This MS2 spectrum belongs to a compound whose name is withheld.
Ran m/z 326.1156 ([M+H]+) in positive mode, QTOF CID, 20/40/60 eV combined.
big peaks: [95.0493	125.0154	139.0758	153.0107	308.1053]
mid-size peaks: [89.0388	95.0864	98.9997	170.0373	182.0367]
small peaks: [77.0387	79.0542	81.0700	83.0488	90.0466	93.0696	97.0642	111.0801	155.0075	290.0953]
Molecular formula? C16H20ClNO4
Any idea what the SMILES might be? Cc1cc(Cl)cc(C(=O)NCC(C(=O)O)C2CCOCC2)c1
